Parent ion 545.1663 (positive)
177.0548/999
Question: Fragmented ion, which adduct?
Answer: [M+H]+
Question: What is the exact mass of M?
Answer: 544.1581
Question: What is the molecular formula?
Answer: C27H28O12
Question: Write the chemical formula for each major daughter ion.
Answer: 177.0548 C10H9O3+
Question: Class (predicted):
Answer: Alcohols and polyols
Question: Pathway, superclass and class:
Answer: Shikimates and Phenylpropanoids / Phenylpropanoids (C6-C3) / Cinnamic acids and derivatives
Question: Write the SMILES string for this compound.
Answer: COc1cc(C=CC(=O)OC2CC(O)(C(=O)O)CC(O)C2OC(=O)C=Cc2ccc(O)c(OC)c2)ccc1O
Question: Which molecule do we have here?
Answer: 4,5-Diferuloylquinic acid
Question: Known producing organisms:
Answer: Artemisia annua
Question: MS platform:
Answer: Orbitrap ID-X
Question: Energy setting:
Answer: NCE 20
